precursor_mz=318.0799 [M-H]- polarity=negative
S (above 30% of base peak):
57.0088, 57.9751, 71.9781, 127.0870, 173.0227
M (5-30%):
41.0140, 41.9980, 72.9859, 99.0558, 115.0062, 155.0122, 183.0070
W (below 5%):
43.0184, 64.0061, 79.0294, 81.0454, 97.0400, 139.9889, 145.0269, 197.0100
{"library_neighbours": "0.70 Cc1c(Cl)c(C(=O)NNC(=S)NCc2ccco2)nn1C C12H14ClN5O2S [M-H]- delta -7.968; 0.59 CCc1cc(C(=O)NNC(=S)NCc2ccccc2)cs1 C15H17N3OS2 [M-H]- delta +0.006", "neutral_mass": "319.0870", "candidate_formulas": "C11H18ClN5O2S (+0.6 ppm), C16H17NO4S (-2.0 ppm), C9H17N7O2S2 (-4.2 ppm), C10H22ClNO6S (+4.8 ppm); 31 CHNOPSFCl formulas within 5 ppm", "formula": "C11H18ClN5O2S", "smiles": "CCOCCCNC(=S)NNC(=O)c1nn(C)cc1Cl", "instrument": "Orbitrap ID-X", "collision_energy": "NCE 60%"}
